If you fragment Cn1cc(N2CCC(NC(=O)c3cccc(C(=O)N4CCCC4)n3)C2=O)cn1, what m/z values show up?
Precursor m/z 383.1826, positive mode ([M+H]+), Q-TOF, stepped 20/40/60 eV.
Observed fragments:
383.184	100	C19H23N6O3+
246.124	8	C13H16N3O2+
203.086	4
202.098	11	C11H12N3O+
175.087	21	C10H11N2O+
164.082	46	C8H10N3O+
147.092	7	C9H11N2+
136.087	6	C7H10N3+
136.051	4	C6H6N3O+
122.072	3	C6H8N3+
110.072	21	C5H8N3+
108.056	5	C5H6N3+
106.029	12	C6H4NO+
95.061	4	C5H7N2+
78.034	15	C5H4N+
70.066	3	C4H8N+
Collision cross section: 199.6
